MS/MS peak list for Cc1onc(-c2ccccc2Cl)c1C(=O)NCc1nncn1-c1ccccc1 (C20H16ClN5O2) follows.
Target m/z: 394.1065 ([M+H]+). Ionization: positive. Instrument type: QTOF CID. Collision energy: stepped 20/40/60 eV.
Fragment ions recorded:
s, >30%	178.0066 / 394.1071
m, 5-30%	146.0724 / 150.0116 / 158.0725 / 175.0991 / 220.0170
w, <5%	111.0003 / 123.0004 / 131.0613
Collision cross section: 187.1
